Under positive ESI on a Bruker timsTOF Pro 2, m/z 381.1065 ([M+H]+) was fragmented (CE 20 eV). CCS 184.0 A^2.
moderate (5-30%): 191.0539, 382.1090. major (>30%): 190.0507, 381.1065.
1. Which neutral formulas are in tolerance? C11H22ClFN2O9 (-1.5 ppm), C14H22F5O2PS (-1.6 ppm), C21H14F6 (-2.0 ppm), C18H15F3N2O4 (+2.2 ppm), C16H23ClF2N2S2 (+8.7 ppm); 166 CHNOPSFCl formulas within 10 ppm
2. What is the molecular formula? C18H15F3N2O4
3. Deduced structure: C1CN(c2cccc(C(=O)Nc3ccc(F)cc3OCC(F)F)c2)C(=O)O1
4. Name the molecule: N-[2-(2,2-difluoroethoxy)-4-fluorophenyl]-3-(2-oxo-1,3-oxazolidin-3-yl)benzamide
